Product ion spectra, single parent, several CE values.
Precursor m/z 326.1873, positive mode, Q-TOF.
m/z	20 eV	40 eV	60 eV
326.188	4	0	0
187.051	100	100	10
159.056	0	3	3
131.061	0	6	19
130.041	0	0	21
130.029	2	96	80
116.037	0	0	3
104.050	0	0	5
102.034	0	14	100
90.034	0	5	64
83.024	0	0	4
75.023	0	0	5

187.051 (C10H7N2O2+) is most intense at low collision energy but is overtaken by 102.034 (C7H4N+) at high collision energy.
adduct: [M+H]+
fragments: 187.051 C10H7N2O2+; 131.061 C8H7N2+; 130.029 C8H4NO+; 102.034 C7H4N+; 90.034 C6H4N+
formula: C19H23N3O2
name: N-[(1R,2S)-2-cyclohexylcyclopropyl]-2-(3-methyl-1,2,4-oxadiazol-5-yl)benzamide
smiles: Cc1noc(-c2ccccc2C(=O)NC2CC2C2CCCCC2)n1
